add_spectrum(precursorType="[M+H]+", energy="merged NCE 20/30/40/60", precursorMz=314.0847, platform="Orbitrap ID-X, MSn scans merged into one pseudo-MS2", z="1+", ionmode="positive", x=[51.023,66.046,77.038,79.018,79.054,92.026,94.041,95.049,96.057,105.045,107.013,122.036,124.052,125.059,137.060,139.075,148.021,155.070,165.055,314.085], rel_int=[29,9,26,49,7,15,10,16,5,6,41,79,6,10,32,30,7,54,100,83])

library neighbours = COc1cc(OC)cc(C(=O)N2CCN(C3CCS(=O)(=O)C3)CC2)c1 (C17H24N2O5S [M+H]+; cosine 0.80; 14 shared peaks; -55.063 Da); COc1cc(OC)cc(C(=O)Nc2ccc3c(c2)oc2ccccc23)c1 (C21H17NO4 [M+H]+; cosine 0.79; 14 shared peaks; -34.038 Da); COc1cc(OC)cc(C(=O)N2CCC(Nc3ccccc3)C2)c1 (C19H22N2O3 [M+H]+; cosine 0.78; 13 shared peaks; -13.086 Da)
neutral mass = 313.0773
formula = C17H15NO3S
precursor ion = C17H16NO3S+
smiles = COc1cc(OC)cc(C(=O)Nc2ccc3sccc3c2)c1
